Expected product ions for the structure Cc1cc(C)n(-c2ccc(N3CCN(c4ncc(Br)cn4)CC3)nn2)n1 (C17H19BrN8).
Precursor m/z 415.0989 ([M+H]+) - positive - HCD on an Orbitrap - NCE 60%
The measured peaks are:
mz_values = [97.0758, 107.0602, 120.0554, 134.0710, 148.0867, 157.9598, 172.9709, 175.0978, 199.9816, 202.1085, 216.1244, 225.9975];
intensity_values = [22, 24, 9, 20, 8, 12, 13, 14, 94, 10, 100, 22];
